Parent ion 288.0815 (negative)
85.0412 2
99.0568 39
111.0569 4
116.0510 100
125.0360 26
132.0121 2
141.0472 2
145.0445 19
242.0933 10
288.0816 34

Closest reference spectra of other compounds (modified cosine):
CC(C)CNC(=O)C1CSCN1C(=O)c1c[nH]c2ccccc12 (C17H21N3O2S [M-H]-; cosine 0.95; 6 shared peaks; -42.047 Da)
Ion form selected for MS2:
[M-H]-
What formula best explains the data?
C14H15N3O2S
Which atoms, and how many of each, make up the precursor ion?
C14H14N3O2S-
Which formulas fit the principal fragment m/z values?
242.0933 C13H12N3O2-, 145.0445 C5H9N2OS-, 125.0360 C5H5N2O2-, 116.0510 C8H6N-, 111.0569 C5H7N2O-, 99.0568 C4H7N2O-
Functional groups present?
amide, thioether, benzene ring, indole
Elucidated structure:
CNC(=O)C1CSCN1C(=O)c1c[nH]c2ccccc12
MS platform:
Bruker timsTOF Pro 2
Which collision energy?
stepped 20/40/60 eV
CCS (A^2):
166.7
